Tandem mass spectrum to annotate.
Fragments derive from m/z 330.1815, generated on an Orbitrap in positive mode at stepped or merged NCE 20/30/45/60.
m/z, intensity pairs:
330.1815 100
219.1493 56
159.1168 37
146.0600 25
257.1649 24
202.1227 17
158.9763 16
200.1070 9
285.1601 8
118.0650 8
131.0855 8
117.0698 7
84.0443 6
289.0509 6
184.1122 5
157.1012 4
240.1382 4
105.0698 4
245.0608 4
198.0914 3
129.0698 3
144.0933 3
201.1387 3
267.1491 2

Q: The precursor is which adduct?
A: [M+H]+
Q: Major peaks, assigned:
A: 219.1493 C13H19N2O+, 159.1168 C12H15+, 146.0600 C9H8NO+
Q: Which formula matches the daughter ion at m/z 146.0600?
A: C9H8NO+
Q: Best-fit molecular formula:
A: C18H23N3O3
Q: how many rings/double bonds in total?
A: 9
Q: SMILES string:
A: NCCCCCc1cccc2c1CN(C1CCC(=O)NC1=O)C2=O
Q: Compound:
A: Lenalidomide-C5-NH2
